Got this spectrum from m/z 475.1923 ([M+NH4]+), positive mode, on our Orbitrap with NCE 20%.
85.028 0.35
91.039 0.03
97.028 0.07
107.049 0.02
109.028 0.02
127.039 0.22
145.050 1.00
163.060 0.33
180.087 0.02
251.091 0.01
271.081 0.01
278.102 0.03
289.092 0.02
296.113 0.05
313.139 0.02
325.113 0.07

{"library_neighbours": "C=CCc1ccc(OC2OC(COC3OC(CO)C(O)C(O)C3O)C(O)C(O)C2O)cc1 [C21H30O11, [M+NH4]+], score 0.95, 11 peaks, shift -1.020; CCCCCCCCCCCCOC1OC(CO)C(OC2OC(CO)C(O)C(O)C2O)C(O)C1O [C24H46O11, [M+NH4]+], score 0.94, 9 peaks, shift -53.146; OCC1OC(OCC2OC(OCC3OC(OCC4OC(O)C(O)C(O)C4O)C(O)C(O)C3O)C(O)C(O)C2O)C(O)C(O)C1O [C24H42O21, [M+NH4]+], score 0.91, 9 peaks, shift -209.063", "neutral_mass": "457.1584", "formula": "C20H27NO11", "precursor_ion": "C20H31N2O11+", "smiles": "N#CC(OC1OC(COC2OC(CO)C(O)C(O)C2O)C(O)C(O)C1O)c1ccccc1", "main_genus": "Prunus"}
